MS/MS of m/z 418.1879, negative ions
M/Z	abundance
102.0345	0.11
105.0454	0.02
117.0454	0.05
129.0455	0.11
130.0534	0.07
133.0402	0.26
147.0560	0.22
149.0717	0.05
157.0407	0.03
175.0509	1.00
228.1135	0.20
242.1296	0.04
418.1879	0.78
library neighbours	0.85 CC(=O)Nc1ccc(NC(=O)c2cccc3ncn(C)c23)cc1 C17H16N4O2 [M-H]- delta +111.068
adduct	[M-H]-
formula	C23H25N5O3
fragments	228.1135 C13H14N3O-; 175.0509 C9H7N2O2-; 147.0560 C8H7N2O-; 133.0402 C7H5N2O-; 102.0345 C7H4N-
groups	amide; benzene ring; piperidine; pyrazole
smiles	c1cccc2c(C(=O)N3CCCCC3)nn(CC(=O)Nc3ccc(NC(C)=O)cc3)c12
name	N-(4-ACETAMIDOPHENYL)-2-[3-(PIPERIDINE-1-CARBONYL)-1H-INDAZOL-1-YL]ACETAMIDE
instrument	Orbitrap ID-X
collision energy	merged NCE 20/45/60
